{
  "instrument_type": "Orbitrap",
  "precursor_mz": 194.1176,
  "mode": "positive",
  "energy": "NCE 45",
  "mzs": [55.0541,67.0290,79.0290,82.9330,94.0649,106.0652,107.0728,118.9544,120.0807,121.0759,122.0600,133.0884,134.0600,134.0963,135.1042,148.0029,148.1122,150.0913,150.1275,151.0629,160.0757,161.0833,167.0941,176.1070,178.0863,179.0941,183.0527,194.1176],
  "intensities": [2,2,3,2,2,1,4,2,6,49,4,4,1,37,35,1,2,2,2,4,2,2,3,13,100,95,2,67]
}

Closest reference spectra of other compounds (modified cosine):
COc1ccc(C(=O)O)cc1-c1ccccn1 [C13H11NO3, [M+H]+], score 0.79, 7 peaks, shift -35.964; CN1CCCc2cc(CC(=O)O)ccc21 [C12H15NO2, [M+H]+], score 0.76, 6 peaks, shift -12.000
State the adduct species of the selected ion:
[M+H]+
Candidate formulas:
C11H15NO2 (+0.2 ppm), C6H16ClN5 (+4.7 ppm)
What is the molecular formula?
C11H15NO2
Give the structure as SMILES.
CCc1nc(C(C)C)ccc1C(=O)O
